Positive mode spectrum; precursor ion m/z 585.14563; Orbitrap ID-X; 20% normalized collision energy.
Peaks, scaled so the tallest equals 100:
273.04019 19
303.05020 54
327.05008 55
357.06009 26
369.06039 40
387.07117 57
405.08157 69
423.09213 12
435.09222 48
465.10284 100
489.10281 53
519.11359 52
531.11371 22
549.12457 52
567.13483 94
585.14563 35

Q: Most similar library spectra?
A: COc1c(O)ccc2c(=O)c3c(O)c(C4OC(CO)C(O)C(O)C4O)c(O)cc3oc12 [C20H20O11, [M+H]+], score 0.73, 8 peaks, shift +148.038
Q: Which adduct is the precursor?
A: [M+H]+
Q: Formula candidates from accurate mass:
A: C15H28F3N8O9PS (-1.0 ppm), C25H28O16 (+1.1 ppm), C31H34ClO3PS2 (+1.4 ppm), C26H36Cl2F2O4S2 (-2.8 ppm), C15H32Cl2F5N8O2PS (-3.5 ppm); 447 CHNOPSFCl formulas within 5 ppm
Q: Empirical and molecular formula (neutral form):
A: C25H28O16
Q: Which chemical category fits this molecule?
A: Organoheterocyclic compounds / Benzopyrans
Q: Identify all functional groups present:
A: phenol, alcohol, glycoside, benzene ring
Q: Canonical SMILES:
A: O=c1c2cc(OC3OC(CO)C(O)C(O)C3O)c(O)cc2oc2cc(O)c(C3OC(CO)C(O)C(O)C3O)c(O)c12
Q: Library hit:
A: Neomangiferin
Q: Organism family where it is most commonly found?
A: Gentianaceae
